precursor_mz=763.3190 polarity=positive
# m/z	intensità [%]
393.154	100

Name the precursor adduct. [2M+Na]+. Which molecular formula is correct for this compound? C19H22N4O4. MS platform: Bruker timsTOF Pro 2. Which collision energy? 20 eV. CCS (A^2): 267.3.
